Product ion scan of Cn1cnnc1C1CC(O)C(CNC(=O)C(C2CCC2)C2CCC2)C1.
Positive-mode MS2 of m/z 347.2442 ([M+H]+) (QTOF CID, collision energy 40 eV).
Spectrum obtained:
strong (>30%): 197.140 179.130 162.103
medium (5-30%): 180.114 150.103 84.056 81.070 79.055
weak (<5%): 147.080 97.065
CCS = 187.4
